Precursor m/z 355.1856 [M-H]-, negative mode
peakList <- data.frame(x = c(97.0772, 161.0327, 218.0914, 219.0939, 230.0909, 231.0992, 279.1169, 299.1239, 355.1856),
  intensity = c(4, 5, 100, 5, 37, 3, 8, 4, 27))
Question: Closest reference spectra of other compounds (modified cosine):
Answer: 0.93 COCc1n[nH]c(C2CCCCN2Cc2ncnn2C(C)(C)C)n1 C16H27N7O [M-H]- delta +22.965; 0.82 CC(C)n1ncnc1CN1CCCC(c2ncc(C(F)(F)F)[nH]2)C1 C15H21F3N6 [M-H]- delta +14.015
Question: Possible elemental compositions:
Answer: C16H23F3N6 (-2.1 ppm), C19H33O2PS (-2.8 ppm), C11H26F2N8OS (+2.9 ppm), C10H28N8O4S (-7.1 ppm); 50 CHNOPSFCl formulas within 10 ppm
Question: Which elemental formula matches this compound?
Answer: C16H23F3N6
Question: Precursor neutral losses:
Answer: C4H8 (butene) to 299.1239
Question: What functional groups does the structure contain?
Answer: tertiary amine; piperidine; imidazole; trifluoromethyl
Question: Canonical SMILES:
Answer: C1C(c2ncc(C(F)(F)F)[nH]2)CCCN1Cc1ncnn1C(C)(C)C
Question: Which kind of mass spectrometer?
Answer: Bruker timsTOF Pro 2
Question: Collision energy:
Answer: 40 eV
Question: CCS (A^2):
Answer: 189.9
